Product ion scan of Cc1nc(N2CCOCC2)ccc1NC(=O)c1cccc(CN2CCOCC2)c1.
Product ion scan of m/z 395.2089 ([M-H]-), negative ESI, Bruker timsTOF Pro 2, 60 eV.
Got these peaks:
Abundant [30-100%]: 149.0349,174.0678 [C9H8N3O-],251.1072,252.1146 [C15H14N3O-],263.1065,264.1152 [C16H14N3O-],309.1499,337.1674 [C19H21N4O2-],349.1675 [C20H21N4O2-]
Less abundant [5-30%]: 133.0397 [C7H5N2O-],144.0561 [C8H6N3-],160.0539 [C8H6N3O-],172.0534 [C9H6N3O-],173.0610 [C11H9O2-],278.1295 [C17H16N3O-],279.1373,291.1389,319.1539,331.1547 [C20H19N4O-]
CCS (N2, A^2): 214.9
